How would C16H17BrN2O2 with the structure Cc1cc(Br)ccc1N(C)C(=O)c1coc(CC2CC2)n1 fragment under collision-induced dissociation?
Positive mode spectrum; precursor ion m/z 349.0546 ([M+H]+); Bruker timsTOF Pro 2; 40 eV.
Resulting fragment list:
67.055 7
93.058 3 C6H7N+
94.066 16 C6H8N+
122.061 22 C7H8NO+
150.056 100 C8H8NO2+
168.066 9
188.095 5 C11H12N2O+
198.999 3 C8H10BrN+
CCS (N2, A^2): 174.5
